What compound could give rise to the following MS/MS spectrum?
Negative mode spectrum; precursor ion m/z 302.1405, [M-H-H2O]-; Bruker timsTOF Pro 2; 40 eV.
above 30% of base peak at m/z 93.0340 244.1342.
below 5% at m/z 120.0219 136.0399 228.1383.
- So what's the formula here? C15H20FN5O2
- Top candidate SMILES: CCc1ncnc(N2CC(N3CC(C(=O)NC)CC3=O)C2)c1F
